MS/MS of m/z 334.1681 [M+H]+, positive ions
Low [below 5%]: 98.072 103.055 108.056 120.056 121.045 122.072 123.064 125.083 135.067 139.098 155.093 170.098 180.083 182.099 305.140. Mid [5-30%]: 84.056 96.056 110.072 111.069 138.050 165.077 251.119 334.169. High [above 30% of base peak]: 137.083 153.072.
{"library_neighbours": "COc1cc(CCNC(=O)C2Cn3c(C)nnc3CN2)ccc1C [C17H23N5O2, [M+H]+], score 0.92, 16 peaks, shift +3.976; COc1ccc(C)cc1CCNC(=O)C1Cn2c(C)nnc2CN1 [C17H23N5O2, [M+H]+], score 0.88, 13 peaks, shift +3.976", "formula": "C16H20FN5O2", "precursor_ion": "C16H21FN5O2+", "groups": "amide, methoxy, secondary amine, benzene ring, aryl fluoride", "smiles": "C1(C(=O)NCCc2ccc(OC)c(F)c2)Cn2c(C)nnc2CN1", "name": "N-[2-(3-fluoro-4-methoxyphenyl)ethyl]-3-methyl-5H,6H,7H,8H-[1,2,4]triazolo[4,3-a]pyrazine-6-carboxamide", "instrument": "Bruker timsTOF Pro 2", "collision_energy": "40 eV", "ccs": "163.9"}
